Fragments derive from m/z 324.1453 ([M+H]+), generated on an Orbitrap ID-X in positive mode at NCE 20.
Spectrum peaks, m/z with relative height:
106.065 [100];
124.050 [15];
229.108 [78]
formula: C17H17N5O2
smiles: Cc1cn[nH]c1NC(=O)Nc1ccc(Cn2ccccc2=O)cc1
